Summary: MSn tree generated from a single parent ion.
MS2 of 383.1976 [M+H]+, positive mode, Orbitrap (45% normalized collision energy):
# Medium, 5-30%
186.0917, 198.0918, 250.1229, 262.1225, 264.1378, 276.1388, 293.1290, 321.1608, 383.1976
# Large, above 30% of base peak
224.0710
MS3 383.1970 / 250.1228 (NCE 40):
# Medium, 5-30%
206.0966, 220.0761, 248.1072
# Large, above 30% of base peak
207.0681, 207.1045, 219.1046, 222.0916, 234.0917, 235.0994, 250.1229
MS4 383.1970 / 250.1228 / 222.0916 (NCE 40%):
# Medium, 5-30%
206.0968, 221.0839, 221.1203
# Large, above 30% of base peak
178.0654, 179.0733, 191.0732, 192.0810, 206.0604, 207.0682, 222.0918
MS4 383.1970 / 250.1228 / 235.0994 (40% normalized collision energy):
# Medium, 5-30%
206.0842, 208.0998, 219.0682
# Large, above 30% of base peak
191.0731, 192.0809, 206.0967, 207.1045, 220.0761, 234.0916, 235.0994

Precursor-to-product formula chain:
C22H27N2O4+, minus C5H11NO3 gives C17H16NO+, minus C2H4 gives C15H12NO+
C22H27N2O4+, minus C5H11NO3 gives C17H16NO+, minus CH3 gives C16H13NO+
Formula: C22H26N2O4
Smiles: C(C)=C1CN2CCC34C(=Nc5ccc(OC)cc53)C2CC1C4(CO)C(=O)OC
Name: Nerbobscurine
